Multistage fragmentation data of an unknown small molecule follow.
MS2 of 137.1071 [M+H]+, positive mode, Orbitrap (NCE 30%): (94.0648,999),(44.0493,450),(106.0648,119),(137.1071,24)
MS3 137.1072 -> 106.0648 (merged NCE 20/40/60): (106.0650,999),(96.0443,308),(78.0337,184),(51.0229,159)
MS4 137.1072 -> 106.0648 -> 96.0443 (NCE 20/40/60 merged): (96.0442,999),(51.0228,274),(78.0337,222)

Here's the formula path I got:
C8H13N2+ -(CH5N)-> C7H8N+
Based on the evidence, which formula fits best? C8H12N2
Assigned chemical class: Organonitrogen compounds / Amines
NP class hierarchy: Alkaloids > Nicotinic acid alkaloids
Annotation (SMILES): c1(CCNC)ccccn1
Compound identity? betahistine
Natural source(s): Caenorhabditis elegans
